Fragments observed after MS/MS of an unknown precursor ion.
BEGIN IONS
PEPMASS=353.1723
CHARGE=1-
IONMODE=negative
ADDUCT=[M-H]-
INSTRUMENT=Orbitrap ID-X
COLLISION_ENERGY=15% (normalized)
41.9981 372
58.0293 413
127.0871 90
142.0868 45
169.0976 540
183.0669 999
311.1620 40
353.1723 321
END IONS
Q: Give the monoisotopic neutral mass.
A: 354.1804
Q: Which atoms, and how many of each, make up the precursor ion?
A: C18H21N6O2-
Q: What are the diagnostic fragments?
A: 41.9981 = cyanate
Q: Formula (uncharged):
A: C18H22N6O2
Q: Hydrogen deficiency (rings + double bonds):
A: 11
Q: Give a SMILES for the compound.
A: CC(=O)NC(CC(C)C)c1nc(Cc2nncn2-c2ccccc2)no1
